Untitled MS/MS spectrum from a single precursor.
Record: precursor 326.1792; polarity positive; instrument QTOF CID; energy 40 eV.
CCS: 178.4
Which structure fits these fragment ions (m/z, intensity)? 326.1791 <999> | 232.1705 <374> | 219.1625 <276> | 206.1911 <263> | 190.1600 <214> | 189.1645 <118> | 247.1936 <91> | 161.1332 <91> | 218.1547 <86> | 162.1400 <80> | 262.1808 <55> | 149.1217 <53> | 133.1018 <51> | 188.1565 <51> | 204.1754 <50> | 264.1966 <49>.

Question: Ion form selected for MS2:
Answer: [M+H]+
Question: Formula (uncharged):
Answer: C17H27NO3S
Question: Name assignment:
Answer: 2-methanesulfonyl-1-{spiro[adamantane-2,4'-piperidin]-1'-yl}ethan-1-one
Question: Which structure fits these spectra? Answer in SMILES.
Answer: CS(=O)(=O)CC(=O)N1CCC2(CC1)C1CC3CC(C1)CC2C3
